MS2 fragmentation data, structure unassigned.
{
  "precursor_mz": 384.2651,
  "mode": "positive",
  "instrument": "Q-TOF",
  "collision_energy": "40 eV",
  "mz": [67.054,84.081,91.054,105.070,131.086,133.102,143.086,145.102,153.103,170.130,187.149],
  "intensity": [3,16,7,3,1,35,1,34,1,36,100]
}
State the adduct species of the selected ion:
[M+H]+
Main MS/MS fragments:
187.149 C14H19+, 170.130 C8H16N3O+, 145.102 C11H13+, 133.102 C10H13+, 105.070 C8H9+, 91.054 C7H7+, 84.081 C5H10N+, 67.054 C5H7+
Fragment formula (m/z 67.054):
C5H7+
Suggest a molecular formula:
C23H33N3O2
RDBE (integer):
9
What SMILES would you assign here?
CC(C)c1ccc(C2(C(=O)N3CCCC(N4CCNC4=O)C3)CCCC2)cc1
